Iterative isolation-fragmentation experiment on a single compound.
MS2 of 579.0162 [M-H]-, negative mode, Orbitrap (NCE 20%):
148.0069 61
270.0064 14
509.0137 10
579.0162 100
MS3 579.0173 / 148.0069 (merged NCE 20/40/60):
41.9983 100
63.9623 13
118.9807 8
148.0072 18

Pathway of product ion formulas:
C23H17Cl2F4N2O5S-, minus C19H11Cl2F4NO2 gives C4H6NO3S-
1. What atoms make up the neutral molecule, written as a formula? C23H18Cl2F4N2O5S
2. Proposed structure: CS(=O)(=O)CC(=O)N1CC2(C1)OCc1cc(C3=NOC(c4cc(Cl)c(F)c(Cl)c4)(C(F)(F)F)C3)ccc12
3. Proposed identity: Sarolaner
